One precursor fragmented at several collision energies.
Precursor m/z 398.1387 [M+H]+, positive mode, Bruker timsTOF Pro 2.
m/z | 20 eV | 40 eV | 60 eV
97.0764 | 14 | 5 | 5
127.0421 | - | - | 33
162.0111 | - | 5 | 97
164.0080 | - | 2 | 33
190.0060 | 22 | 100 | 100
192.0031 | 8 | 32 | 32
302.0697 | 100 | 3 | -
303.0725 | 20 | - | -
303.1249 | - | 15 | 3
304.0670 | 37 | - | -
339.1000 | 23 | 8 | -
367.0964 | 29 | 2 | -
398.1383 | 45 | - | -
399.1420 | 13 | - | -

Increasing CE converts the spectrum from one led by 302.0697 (C15H13ClN3O2+) to one led by 190.0060 (C10H5ClNO+).
1. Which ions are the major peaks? 367.0964 C19H16ClN4O2+, 339.1000 C18H16ClN4O+, 303.1249 C18H15N4O+, 302.0697 C15H13ClN3O2+, 190.0060 C10H5ClNO+, 162.0111 C9H5ClN+, 127.0421 C9H5N+, 97.0764 C5H9N2+
2. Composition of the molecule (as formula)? C20H20ClN5O2
3. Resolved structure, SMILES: Cc1c(C2C(NC(=O)c3c(Cl)ccc4ccncc34)CC(=O)N2C)cnn1C
